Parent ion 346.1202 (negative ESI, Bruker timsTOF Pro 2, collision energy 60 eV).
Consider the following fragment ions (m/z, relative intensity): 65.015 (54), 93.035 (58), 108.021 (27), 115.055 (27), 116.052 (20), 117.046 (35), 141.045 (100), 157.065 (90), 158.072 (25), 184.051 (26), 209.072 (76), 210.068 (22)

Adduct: [M-H]-
Neutral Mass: 347.1270
Candidate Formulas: C20H17N3O3 (+1.4 ppm), C12H21F4N3O2S (-4.6 ppm), C14H22ClN3O5 (+7.7 ppm); 75 CHNOPSFCl formulas within 10 ppm
Formula: C20H17N3O3
Smiles: CC1(C(=O)Nc2ccnn2-c2ccccc2)Cc2ccccc2C(=O)O1
